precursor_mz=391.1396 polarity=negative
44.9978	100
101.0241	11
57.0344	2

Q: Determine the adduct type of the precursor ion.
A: [M+HCOO]-
Q: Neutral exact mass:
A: 346.1416
Q: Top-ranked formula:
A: C19H22O6
Q: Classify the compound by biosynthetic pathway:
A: Terpenoids; Sesquiterpenoids
Q: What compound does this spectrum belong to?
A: Cynaropicrin
Q: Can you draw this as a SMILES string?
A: C=C(CO)C(=O)OC1CC(=C)C2CC(O)C(=C)C2C2OC(=O)C(=C)C12
Q: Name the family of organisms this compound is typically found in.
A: Asteraceae
Q: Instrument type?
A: Orbitrap ID-X, MSn scans merged into one pseudo-MS2
Q: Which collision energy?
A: merged NCE 15/20/40/60
